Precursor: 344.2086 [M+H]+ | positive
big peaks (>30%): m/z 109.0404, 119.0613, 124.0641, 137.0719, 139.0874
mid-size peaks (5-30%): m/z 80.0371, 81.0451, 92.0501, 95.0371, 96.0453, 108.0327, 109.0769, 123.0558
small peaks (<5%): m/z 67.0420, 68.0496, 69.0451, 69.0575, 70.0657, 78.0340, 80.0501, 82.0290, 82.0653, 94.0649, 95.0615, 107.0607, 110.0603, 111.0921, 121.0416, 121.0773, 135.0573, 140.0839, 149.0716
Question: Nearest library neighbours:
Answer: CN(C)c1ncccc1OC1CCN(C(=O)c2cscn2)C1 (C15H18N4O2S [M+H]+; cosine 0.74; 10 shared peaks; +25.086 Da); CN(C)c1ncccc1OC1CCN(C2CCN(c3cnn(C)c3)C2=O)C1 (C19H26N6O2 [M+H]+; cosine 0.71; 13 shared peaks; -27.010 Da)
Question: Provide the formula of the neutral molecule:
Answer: C18H25N5O2
Question: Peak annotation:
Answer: 139.0874 C7H11N2O+; 137.0719 C7H9N2O+; 119.0613 C7H7N2+; 109.0769 C6H9N2+; 109.0404 C5H5N2O+; 96.0453 C5H6NO+; 92.0501 C6H6N+; 81.0451 C4H5N2+
Question: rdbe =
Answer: 9
Question: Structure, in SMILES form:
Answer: CCCc1[nH]ncc1C(=O)N1CCC(Oc2cccnc2N(C)C)C1
Question: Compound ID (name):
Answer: N,N-dimethyl-3-{[1-(5-propyl-1H-pyrazole-4-carbonyl)pyrrolidin-3-yl]oxy}pyridin-2-amine
Question: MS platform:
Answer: Bruker timsTOF Pro 2
Question: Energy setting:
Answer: 60 eV
Question: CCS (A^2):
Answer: 179.0
